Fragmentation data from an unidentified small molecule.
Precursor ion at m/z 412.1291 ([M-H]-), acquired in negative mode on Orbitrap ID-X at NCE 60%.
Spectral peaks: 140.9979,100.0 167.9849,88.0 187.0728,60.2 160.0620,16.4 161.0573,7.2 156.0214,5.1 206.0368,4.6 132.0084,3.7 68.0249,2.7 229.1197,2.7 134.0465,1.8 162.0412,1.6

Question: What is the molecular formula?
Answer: C19H20ClN7O2
Question: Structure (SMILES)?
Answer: COc1ccc(Cl)cc1NC(=O)C1CCCN(c2cc(-n3cncn3)ncn2)C1
